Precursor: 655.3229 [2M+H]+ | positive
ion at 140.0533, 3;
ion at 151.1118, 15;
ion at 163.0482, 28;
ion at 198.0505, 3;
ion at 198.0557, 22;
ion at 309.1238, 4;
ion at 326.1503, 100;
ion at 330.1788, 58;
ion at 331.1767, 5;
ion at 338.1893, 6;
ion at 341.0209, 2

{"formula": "C18H21N3O3", "smiles": "COc1ccn2c(C(=O)N3CC4(CCC4)C4COCC43)cnc2c1", "instrument": "Bruker timsTOF Pro 2", "collision_energy": "stepped 20/40/60 eV", "ccs": "241.3"}
